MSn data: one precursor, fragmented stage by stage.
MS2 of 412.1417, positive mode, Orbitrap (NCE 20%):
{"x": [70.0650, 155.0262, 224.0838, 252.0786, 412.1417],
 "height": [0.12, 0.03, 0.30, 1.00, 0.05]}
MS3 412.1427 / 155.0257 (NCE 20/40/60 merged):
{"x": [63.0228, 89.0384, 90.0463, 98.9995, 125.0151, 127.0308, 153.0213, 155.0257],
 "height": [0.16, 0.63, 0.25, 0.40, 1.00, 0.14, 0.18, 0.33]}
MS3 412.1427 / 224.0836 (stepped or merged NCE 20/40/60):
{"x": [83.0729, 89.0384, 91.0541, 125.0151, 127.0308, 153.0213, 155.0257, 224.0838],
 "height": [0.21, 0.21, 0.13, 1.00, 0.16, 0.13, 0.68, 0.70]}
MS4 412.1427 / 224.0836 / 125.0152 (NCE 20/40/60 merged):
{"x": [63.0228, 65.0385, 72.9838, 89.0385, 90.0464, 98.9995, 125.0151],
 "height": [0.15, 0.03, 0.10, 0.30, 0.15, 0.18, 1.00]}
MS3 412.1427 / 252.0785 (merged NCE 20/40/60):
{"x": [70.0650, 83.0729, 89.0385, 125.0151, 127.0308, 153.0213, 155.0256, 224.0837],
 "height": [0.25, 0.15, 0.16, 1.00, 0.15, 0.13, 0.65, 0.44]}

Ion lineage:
C22H23ClN3O3+, minus C14H15N3O2 gives C8H8ClO+
C22H23ClN3O3+, minus C10H8N2O2 gives C12H15ClNO+, minus C5H9NO gives C7H6Cl+
C22H23ClN3O3+, minus C9H8N2O gives C13H15ClNO2+
ADDUCT: [M+H]+
FORMULA: C22H22ClN3O3
NAME: 2-(4-CHLORO-2-METHYLPHENOXY)-1-{2-[3-(3-METHYLPHENYL)-1,2,4-OXADIAZOL-5-YL]PYRROLIDIN-1-YL}ETHAN-1-ONE
SMILES: Cc1cccc(-c2noc(C3CCCN3C(=O)COc3ccc(Cl)cc3C)n2)c1
